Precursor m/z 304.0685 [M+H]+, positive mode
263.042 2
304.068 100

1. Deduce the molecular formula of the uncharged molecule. C13H13N5S2
2. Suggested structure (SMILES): N(C)c1nc(-c2cccc(-c3csc(NC)n3)n2)cs1
3. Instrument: Orbitrap ID-X
4. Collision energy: 20% (normalized)
